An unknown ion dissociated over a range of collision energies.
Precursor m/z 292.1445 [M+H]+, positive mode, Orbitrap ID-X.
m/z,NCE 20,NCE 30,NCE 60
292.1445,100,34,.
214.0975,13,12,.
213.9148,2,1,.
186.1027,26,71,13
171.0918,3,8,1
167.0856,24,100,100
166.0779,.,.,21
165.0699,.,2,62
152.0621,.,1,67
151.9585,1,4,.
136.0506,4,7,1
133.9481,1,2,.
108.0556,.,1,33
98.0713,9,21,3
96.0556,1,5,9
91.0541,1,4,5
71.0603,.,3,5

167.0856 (C13H11+) becomes the base peak at high energy, while 292.1445 (C18H18N3O+) holds that role at low energy.
{"formula": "C18H17N3O", "smiles": "Cn1cc(NC(=O)C(c2ccccc2)c2ccccc2)cn1"}
